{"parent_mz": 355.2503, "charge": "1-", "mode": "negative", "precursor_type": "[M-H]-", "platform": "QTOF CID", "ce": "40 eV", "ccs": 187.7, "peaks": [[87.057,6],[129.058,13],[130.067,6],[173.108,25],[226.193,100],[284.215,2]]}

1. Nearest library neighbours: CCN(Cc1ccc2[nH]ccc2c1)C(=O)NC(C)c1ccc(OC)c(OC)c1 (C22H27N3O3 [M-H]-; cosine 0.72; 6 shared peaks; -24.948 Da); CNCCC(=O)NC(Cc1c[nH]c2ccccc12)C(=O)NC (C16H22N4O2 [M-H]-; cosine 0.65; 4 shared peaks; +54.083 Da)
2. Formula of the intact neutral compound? C21H32N4O
3. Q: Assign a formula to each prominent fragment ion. 226.193 C12H24N3O-, 173.108 C11H13N2-, 129.058 C9H7N-
4. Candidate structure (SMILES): CCCCN1CCC(NC(=O)N(CC)Cc2ccc3[nH]ccc3c2)CC1
